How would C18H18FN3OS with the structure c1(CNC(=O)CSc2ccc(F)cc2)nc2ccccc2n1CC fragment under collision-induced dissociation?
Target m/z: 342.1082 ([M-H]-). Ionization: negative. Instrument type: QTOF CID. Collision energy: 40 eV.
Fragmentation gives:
strong (>30%): 127.0028 [C6H4FS-]
medium (5-30%): 95.0313 [C6H4F-] 117.0464 [C7H5N2-]
weak (<5%): 141.0178 [C7H6FS-]
CCS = 181.0
